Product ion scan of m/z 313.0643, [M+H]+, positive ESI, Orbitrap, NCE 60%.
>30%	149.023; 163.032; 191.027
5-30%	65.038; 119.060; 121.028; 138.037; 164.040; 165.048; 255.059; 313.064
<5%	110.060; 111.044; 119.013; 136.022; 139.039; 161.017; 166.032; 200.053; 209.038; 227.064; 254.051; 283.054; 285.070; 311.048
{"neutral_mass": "312.0569", "formula": "C16H12N2O3S", "precursor_ion": "C16H13N2O3S+", "fragments": "255.059 C14H11N2OS+, 191.027 C9H7N2OS+, 165.048 C8H9N2S+, 164.040 C8H8N2S+, 163.032 C8H7N2S+, 149.023 C8H5O3+, 121.028 C7H5O2+, 65.038 C5H5+", "rdbe": "12", "smiles": "Cc1ccc2c(N)c(C(=O)c3ccc4c(c3)OCO4)sc2n1"}
